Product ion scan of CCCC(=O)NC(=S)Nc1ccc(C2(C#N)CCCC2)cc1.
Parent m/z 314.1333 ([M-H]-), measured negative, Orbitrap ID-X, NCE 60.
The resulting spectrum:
# +++ (>30%)
41.9980 [CNO-] / 86.0605 [C4H8NO-]
# ++ (5-30%)
57.9751 [CNS-] / 183.0918
# + (<5%)
228.1383
